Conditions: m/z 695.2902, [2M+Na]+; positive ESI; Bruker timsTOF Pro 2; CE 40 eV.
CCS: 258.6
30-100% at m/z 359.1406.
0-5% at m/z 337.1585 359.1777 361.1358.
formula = C17H24N2O3S
